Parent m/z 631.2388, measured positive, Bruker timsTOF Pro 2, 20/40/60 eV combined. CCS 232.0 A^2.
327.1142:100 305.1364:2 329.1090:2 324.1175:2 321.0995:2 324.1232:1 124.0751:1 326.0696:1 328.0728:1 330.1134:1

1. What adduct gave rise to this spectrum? [2M+Na]+
2. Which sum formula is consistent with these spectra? C16H20N2O2S
3. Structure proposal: O=C(NCCc1csc2ccccc12)N1CCCC1CO
4. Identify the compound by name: N-[2-(1-benzothiophen-3-yl)ethyl]-2-(hydroxymethyl)pyrrolidine-1-carboxamide
